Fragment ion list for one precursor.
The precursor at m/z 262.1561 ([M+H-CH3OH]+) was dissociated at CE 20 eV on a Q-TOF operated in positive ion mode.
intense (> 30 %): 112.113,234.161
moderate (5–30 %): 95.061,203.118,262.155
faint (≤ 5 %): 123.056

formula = C15H23N3O3
smiles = c1(CC(=O)N(C)C2(C(=O)OC)CCCCC2)cc(C)[nH]n1
